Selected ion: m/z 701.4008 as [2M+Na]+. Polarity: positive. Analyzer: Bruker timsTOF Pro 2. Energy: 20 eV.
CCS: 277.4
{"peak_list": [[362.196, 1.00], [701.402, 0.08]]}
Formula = C19H25N5O
Fragments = 362.196 C19H25N5NaO+
